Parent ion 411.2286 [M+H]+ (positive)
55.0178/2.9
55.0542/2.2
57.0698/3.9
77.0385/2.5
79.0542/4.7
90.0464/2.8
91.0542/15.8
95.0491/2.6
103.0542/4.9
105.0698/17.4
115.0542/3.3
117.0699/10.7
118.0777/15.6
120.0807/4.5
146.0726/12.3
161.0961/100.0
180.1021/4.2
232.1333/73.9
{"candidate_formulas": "C16H32ClFN6O3 (+1.2 ppm), C24H30N2O4 (+1.9 ppm), C14H31FN8O3S (-2.6 ppm), C24H30F4O (-4.8 ppm); 36 CHNOPSFCl formulas within 5 ppm", "formula": "C24H30N2O4", "fragments": "232.1333 C14H18NO2+, 161.0961 C11H13O+, 146.0726 C10H10O+, 118.0777 C9H10+, 117.0699 C9H9+, 105.0698 C8H9+, 103.0542 C8H7+, 91.0542 C7H7+", "diagnostic_ions": "120.0807 = phenylalanine immonium; 91.0542 = benzyl/tropylium; 57.0698 = butyl cation", "groups": "ester; amide; methoxy; benzene ring", "smiles": "COC(=O)C(Cc1ccccc1)NC(=O)CCNC(=O)c1ccc(C(C)(C)C)cc1", "instrument": "Orbitrap ID-X, MSn scans merged into one pseudo-MS2", "collision_energy": "merged NCE 20/30/40/60"}
